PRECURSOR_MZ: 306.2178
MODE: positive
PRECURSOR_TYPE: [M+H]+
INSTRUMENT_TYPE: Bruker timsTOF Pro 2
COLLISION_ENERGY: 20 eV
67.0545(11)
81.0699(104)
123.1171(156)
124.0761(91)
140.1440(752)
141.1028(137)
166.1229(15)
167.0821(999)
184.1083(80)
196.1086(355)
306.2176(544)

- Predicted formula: C17H27N3O2
- What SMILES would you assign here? Cc1noc(C)c1CCNC(=O)NC1CC1C1CCCCC1
